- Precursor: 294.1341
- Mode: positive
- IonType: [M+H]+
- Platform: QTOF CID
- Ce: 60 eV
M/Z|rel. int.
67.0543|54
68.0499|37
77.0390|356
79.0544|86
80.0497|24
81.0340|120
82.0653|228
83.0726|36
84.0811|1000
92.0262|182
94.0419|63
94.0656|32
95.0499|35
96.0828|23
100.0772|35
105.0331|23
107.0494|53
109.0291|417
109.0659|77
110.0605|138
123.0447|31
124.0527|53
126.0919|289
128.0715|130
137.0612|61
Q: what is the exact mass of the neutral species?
293.1263
Ion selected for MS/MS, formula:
C15H20NO5+
Best-fit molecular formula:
C15H19NO5
Annotated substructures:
carboxylic acid; amide; methoxy; benzene ring; piperidine
Elucidated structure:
c1cc(OCC(=O)N2CCCC(C(=O)O)C2)ccc1OC
